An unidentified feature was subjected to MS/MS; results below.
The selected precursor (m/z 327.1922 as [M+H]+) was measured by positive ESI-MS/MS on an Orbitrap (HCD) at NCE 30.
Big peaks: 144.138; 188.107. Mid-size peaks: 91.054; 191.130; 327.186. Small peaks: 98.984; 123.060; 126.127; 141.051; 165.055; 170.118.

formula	C17H22N6O
smiles	CN(c1nnnn1Cc1ccc(CN2CCCC2=O)cc1)C1CC1
